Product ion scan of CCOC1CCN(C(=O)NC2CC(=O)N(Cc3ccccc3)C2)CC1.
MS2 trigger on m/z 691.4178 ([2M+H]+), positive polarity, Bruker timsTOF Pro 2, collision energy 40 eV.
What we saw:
346.214 999 C19H28N3O3+
300.172 82 C17H22N3O2+
174.092 341 C11H12NO+
173.129 198 C8H17N2O2+
156.103 404 C8H14NO2+
130.123 80 C7H16NO+
128.071 64 C6H10NO2+
84.082 39 C5H10N+
CCS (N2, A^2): 266.2
